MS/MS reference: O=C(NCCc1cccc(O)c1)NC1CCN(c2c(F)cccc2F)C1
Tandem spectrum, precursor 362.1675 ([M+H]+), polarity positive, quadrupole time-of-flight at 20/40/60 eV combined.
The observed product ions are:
77.0392:3;
91.0546:2 [C7H7+];
93.0703:2 [C7H9+];
103.0546:4 [C8H7+];
120.0248:6 [C7H3FN+];
121.0651:16 [C8H9O+];
138.0918:7 [C8H12NO+];
140.0309:54 [C7H4F2N+];
142.0466:8 [C7H6F2N+];
148.0308:4;
154.0465:3 [C8H6F2N+];
180.0623:4 [C10H8F2N+];
182.0782:100 [C10H10F2N+];
199.1046:70 [C10H13F2N2+];
225.0838:19 [C11H11F2N2O+];
362.1679:20 [C19H22F2N3O2+]
